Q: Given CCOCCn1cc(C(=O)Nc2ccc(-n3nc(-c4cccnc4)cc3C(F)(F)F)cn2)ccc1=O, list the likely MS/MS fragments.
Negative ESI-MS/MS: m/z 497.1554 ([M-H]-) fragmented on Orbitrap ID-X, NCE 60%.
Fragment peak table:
>30%: 212.0435 [C9H5F3N3-] | 5-30%: 41.9981 [CNO-] / 92.0501 [C6H6N-] / 94.0294 [C5H4NO-] / 120.0450 [C7H6NO-] / 330.0599 / 382.0912 | <5%: 164.0312 / 226.0230 / 303.0493 / 304.0791 / 379.0918 [C19H10F3N6-] / 408.0704 / 423.0819 [C20H10F3N6O2-]
